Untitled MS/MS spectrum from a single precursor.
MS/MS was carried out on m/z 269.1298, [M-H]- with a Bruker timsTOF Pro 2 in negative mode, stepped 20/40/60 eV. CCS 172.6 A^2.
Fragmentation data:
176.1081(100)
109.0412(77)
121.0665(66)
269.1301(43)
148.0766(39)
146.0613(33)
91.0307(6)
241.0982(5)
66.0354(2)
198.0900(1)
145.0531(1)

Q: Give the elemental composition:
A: C16H18N2O2
Q: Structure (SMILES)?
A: Cc1cc(C)c2c(c1)C(NC(=O)c1ccc[nH]1)CCO2
